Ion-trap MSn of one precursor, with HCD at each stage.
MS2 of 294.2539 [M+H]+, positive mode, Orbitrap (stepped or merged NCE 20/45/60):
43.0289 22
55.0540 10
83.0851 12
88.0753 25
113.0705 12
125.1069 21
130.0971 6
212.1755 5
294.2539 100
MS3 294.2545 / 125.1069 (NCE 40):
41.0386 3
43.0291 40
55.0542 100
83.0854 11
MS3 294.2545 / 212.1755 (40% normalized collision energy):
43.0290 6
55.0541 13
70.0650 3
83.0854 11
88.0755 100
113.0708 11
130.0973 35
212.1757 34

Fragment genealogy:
C17H32N3O+, minus C10H19NO gives C7H13N2+
C17H32N3O+, minus C6H10 gives C11H22N3O+
FORMULA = C17H31N3O
SMILES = C1CCCC(NC(=NC2CCCCC2)N2CCOCC2)C1
